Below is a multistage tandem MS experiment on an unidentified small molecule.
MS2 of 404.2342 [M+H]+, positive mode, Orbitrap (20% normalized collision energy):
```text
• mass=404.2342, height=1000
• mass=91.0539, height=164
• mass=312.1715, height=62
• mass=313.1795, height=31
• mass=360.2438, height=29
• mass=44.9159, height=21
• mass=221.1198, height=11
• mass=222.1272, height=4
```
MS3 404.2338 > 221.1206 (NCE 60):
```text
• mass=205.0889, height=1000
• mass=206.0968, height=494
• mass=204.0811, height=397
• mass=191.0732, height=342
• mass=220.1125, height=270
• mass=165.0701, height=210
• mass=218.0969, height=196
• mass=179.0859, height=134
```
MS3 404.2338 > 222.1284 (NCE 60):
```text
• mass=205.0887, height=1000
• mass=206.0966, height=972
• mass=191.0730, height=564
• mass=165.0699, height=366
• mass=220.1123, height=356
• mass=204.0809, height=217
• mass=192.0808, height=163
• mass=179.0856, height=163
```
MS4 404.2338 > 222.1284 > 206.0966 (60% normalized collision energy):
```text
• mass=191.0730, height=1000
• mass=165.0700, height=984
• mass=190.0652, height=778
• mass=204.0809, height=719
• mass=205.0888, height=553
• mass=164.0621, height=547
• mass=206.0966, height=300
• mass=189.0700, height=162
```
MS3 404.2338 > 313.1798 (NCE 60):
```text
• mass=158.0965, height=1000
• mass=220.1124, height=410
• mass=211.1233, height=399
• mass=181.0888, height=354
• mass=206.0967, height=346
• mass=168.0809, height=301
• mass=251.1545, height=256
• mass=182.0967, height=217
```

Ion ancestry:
C25H30N3O2+ -(C9H15N2O2)-> C16H15N+
C25H30N3O2+ -(C9H14N2O2)-> C16H16N+ -(CH4)-> C15H12N+
C25H30N3O2+ -(C7H7)-> C18H23N3O2+
Predicted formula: C25H29N3O2
Name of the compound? metergoline
Annotation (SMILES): CN1CC(CNC(=O)OCc2ccccc2)CC2c3cccc4c3c(cn4C)CC21
